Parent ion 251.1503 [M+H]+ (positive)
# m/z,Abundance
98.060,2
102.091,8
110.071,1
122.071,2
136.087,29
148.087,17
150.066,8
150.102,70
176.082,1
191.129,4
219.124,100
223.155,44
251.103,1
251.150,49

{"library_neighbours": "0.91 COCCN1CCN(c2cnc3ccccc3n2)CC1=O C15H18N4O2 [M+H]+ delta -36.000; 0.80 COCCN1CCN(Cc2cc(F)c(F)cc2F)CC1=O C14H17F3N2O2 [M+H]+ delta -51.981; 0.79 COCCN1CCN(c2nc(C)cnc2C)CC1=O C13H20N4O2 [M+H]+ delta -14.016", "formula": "C12H18N4O2", "smiles": "COCCN1CCN(c2nccc(C)n2)CC1=O", "instrument": "Orbitrap ID-X", "collision_energy": "NCE 20%"}
